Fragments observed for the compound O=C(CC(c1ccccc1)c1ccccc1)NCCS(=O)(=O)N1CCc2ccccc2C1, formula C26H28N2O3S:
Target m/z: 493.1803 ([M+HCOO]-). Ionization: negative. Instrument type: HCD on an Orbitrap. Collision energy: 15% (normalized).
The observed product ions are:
{44.9977: 54; 316.1012: 100 "C17H18NO3S-"; 447.1750: 10 "C26H27N2O3S-"}
